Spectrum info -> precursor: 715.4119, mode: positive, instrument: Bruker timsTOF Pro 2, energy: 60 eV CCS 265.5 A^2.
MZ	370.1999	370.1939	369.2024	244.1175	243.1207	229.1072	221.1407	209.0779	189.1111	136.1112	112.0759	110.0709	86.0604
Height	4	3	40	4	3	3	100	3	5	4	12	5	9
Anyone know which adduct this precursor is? [2M+Na]+
Chemical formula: C17H26N6O2
Determine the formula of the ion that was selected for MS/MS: C34H52N12NaO4+
Annotate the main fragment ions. 221.1407 C11H17N4O+; 189.1111 C8H14N4Na+; 112.0759 C6H10NO+; 110.0709 C5H8N3+; 86.0604 C4H8NO+
Substructure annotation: methoxy; tertiary amine; pyrrolidine
Structure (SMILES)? COC1CC(c2nc(C3CC3)n[nH]2)N(Cc2noc(C(C)(C)C)n2)C1
